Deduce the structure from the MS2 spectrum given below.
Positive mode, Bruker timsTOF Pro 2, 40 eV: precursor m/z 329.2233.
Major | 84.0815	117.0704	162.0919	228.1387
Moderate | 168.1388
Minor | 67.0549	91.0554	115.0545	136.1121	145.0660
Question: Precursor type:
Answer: [M+H-CH3OH]+
Question: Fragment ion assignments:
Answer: 228.1387 C15H18NO+; 168.1388 C10H18NO+; 162.0919 C10H12NO+; 117.0704 C9H9+; 84.0815 C5H10N+; 67.0549 C5H7+
Question: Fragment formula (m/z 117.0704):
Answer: C9H9+
Question: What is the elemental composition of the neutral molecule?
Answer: C21H32N2O3
Question: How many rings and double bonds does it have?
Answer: 7
Question: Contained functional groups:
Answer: amide, methoxy, tertiary amine, benzene ring, morpholine
Question: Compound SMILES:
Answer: COc1ccccc1C(C)(C)NC(=O)CC1(N2CCOCC2)CCCC1
